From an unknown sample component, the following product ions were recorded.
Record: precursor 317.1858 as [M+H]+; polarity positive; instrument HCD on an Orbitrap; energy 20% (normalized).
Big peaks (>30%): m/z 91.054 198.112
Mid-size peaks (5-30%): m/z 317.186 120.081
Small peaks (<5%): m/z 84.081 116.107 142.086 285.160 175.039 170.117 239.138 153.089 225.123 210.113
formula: C18H24N2O3
smiles: COC1CCCN(C(=O)C2CC(=O)N(Cc3ccccc3)C2)C1
